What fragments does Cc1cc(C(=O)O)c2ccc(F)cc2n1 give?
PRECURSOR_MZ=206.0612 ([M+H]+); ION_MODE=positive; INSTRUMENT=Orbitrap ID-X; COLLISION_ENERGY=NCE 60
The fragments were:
[75.0228,7%]
[103.0541,6%]
[109.0447,9%] C7H6F+
[113.0396,12%]
[115.0541,29%]
[119.0491,13%]
[133.0448,23%]
[134.0401,13%]
[135.0478,24%]
[136.0556,28%]
[146.0400,45%] C9H5FN+
[154.0399,7%]
[160.0557,20%] C10H7FN+
[161.0635,66%] C10H8FN+
[162.0713,100%] C10H9FN+
[164.0506,22%] C9H7FNO+
[178.0663,95%] C10H9FNO+
[206.0613,13%] C11H9FNO2+
